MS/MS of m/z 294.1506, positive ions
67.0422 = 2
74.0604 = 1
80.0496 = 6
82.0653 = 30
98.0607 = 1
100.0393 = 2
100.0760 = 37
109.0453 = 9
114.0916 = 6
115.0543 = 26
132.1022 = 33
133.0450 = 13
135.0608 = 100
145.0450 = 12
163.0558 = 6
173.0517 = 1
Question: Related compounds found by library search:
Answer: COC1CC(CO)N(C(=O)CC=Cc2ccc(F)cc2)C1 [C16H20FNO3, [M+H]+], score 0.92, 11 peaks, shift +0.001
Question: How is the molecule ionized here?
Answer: [M+H]+
Question: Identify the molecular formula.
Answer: C16H20FNO3
Question: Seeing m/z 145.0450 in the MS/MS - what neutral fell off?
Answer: C6H15NO3
Question: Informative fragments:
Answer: 109.0453 = fluorobenzyl
Question: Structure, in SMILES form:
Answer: COC1CC(CO)N(C(=O)CC=Cc2ccccc2F)C1
Question: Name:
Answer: 4-(2-fluorophenyl)-1-[(2S,4R)-2-(hydroxymethyl)-4-methoxypyrrolidin-1-yl]but-3-en-1-one
Question: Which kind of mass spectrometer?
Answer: Bruker timsTOF Pro 2
Question: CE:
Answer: 40 eV
Question: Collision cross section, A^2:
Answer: 169.7
